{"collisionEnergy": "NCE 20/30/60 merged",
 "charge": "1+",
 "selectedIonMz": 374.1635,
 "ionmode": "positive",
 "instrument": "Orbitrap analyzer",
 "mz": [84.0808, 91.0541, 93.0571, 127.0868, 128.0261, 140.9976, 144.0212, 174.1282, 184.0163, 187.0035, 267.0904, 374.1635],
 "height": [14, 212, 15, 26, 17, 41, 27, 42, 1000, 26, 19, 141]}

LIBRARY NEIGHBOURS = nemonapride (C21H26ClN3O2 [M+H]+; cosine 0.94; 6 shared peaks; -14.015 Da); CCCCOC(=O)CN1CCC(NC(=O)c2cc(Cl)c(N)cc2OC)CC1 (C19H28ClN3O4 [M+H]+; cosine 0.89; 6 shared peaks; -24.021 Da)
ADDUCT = [M+H]+
FORMULA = C20H24ClN3O2
PRECURSOR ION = C20H25ClN3O2+
FRAGMENTS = 184.0163 C8H7ClNO2+; 174.1282 C12H16N+; 91.0541 C7H7+
DIAGNOSTIC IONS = 91.0541 = benzyl/tropylium
CLASS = Benzylpiperidines
GROUPS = amide, methoxy, tertiary amine, aniline nitrogen, benzene ring, piperidine, aryl chloride
SMILES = COc1cc(N)c(Cl)cc1C(=O)NC1CCN(Cc2ccccc2)CC1
NAME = Clebopride
